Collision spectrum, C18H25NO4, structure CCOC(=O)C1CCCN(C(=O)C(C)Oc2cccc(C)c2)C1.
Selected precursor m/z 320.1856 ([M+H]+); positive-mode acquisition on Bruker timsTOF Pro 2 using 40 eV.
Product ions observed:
135.0811 100 "C9H11O+"; 91.0548 79 "C7H7+"; 156.1026 56 "C8H14NO2+"; 84.0809 49 "C5H10N+"; 112.0762 48 "C6H10NO+"; 107.0862 34 "C8H11+"; 184.1336 26 "C10H18NO2+"; 158.1181 19 "C8H16NO2+"; 124.0762 19 "C7H10NO+"; 138.0919 18 "C8H12NO+"; 110.0608 15 "C6H8NO+"; 128.0711 14 "C6H10NO2+"
CCS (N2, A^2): 176.2
